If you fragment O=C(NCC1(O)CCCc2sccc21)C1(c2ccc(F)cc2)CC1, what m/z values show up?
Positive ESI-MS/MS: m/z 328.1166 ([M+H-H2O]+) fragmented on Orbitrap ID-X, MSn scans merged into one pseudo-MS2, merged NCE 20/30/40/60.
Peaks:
TALL, >30%: 109.0447 115.0541 135.0603 | MEDIUM, 5-30%: 65.0385 83.0290 89.0385 133.0447 328.1166
